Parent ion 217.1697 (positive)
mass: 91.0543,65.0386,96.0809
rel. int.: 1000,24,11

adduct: [M+H]+
formula: C14H20N2
diagnostic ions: 91.0543 = benzyl/tropylium
smiles: c1ccc(CN2CCC3(CC2)CNC3)cc1
instrument: Orbitrap ID-X
collision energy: NCE 60%
